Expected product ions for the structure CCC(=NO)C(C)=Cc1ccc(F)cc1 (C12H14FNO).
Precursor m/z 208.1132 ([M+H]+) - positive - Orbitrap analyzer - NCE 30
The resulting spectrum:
56.049 52 (C3H6N+); 109.045 22 (C7H6F+); 113.040 8; 115.054 9 (C9H7+); 123.024 100; 125.040 8; 135.060 27 (C9H8F+); 136.068 25 (C9H9F+); 140.051 15; 147.060 12 (C10H8F+); 162.071 54 (C10H9FN+); 175.079 17 (C11H10FN+); 176.087 79 (C11H11FN+); 190.103 62 (C12H13FN+); 191.110 51 (C12H14FN+); 208.113 23 (C12H15FNO+).
